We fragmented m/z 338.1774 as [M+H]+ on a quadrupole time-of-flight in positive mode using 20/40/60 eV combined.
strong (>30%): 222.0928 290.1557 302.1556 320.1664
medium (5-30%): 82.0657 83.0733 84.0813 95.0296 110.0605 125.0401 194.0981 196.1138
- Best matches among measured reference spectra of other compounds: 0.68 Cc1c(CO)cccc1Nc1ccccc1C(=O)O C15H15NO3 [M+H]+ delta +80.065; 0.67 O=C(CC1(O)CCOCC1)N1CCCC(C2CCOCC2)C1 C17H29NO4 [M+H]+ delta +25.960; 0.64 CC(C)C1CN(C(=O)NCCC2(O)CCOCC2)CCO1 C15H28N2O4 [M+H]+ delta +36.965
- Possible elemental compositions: C19H20FN5 (-0.4 ppm), C18H27NO3S (-3.1 ppm), C18H24FNO4 (+3.5 ppm), C16H21F2N5O (-3.8 ppm); 33 CHNOPSFCl formulas within 10 ppm
- Deduce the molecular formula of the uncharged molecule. C18H24FNO4
- Interpreted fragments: 320.1664 C18H23FNO3+; 302.1556 C18H21FNO2+; 222.0928 C12H13FNO2+
- Identify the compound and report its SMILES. O=C(CC1(O)CCOCC1)N1CCCC1COc1ccc(F)cc1
